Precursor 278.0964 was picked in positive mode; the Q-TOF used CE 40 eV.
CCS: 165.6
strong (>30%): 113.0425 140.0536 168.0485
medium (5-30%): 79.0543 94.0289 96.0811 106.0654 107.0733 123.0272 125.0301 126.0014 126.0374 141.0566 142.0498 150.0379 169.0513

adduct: [M+H]+
neutral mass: 277.0885
fragments: 168.0485 C8H10NOS+, 150.0379 C8H8NS+, 140.0536 C7H10NS+, 126.0374 C6H8NS+, 125.0301 C6H7NS+
formula: C13H15N3O2S
groups: amide; phenol; pyridine; thiazole
smiles: c1cnc(NC(=O)c2scnc2C(C)(C)C)c(O)c1
name: 4-tert-butyl-N-(3-hydroxypyridin-2-yl)-1,3-thiazole-5-carboxamide
